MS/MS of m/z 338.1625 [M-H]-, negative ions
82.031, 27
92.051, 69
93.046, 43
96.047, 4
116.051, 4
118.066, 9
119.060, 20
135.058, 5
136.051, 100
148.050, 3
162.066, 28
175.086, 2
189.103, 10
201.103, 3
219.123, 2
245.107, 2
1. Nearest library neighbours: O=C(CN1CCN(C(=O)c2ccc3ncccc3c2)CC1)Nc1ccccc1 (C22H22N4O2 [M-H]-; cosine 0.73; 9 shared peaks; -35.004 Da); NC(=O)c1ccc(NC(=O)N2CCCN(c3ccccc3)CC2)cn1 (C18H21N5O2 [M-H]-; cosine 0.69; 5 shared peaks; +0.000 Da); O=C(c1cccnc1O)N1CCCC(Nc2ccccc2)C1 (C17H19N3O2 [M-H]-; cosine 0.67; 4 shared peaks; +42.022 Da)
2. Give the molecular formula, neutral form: C18H21N5O2
3. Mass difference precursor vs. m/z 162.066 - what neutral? C10H12N2O
4. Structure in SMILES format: NC(=O)c1cc(N2CCN(CC(=O)Nc3ccccc3)CC2)ccn1
5. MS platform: Bruker timsTOF Pro 2
6. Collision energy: 40 eV
7. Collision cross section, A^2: 191.2
